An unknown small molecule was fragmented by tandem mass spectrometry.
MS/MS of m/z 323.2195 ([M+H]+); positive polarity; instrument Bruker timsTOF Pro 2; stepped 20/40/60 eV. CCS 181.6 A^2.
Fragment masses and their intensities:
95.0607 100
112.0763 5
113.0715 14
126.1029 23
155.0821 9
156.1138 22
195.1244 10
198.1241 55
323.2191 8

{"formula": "C15H26N6O2", "smiles": "CC(=O)N1CCN(CCNC(=O)N(C)Cc2cnn(C)c2)CC1"}
